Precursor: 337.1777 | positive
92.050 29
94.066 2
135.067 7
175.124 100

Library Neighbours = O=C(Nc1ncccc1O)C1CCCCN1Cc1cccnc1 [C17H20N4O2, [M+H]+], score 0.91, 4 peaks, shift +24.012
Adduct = [M+H]+
Formula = C18H20N6O
Precursor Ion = C18H21N6O+
Fragments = 175.124 C11H15N2+, 135.067 C6H7N4+, 92.050 C6H6N+
Smiles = O=C(Nc1ccnc2ccnn12)C1CCCCN1Cc1cccnc1
Instrument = Bruker timsTOF Pro 2
Collision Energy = stepped 20/40/60 eV
Ccs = 251.3
